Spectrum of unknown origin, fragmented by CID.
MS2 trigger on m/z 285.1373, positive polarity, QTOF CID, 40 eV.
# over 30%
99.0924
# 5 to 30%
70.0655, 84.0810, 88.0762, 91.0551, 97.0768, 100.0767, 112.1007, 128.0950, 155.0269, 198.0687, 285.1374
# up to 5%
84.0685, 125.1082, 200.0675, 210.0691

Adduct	[M+H]+
Neutral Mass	284.1292
Precursor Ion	C14H22ClN2O2+
Fragments	198.0687 C10H13ClNO+; 100.0767 C5H10NO+; 99.0924 C5H11N2+; 97.0768 C5H9N2+; 91.0551 C7H7+; 88.0762 C4H10NO+; 84.0810 C5H10N+; 70.0655 C4H8N+
Formula	C14H21ClN2O2
Rdbe	5
Groups	alcohol, tertiary amine, benzene ring, piperazine, aryl chloride
Smiles	OCCN1CCN(CCOc2ccc(Cl)cc2)CC1
